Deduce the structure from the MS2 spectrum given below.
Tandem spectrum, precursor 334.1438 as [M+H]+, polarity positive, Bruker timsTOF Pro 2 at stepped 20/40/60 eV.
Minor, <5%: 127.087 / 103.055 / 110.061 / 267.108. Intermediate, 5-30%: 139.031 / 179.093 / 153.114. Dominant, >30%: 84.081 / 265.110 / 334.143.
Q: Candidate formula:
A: C16H20ClN5O
Q: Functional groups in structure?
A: urea, benzene ring, piperidine, aryl chloride
Q: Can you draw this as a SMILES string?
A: C1CC(n2cncn2)CN(C(=O)NCc2cc(Cl)ccc2C)C1
